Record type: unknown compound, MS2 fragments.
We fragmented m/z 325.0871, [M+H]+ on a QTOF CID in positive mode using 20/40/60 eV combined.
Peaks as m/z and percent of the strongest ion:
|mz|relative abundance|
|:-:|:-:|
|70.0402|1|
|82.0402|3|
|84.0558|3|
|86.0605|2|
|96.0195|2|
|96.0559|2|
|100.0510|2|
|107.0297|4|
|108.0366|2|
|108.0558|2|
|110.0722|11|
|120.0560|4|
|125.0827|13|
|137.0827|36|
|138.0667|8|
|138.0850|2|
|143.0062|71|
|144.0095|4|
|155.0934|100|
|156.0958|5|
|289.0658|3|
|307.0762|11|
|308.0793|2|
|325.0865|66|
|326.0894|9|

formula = C14H14ClFN4O2
smiles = O=C(Cc1c(F)cccc1Cl)NC1CCOC1c1ncn[nH]1
name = 2-(2-chloro-6-fluorophenyl)-N-[(2R,3S)-2-(1H-1,2,4-triazol-5-yl)oxolan-3-yl]acetamide
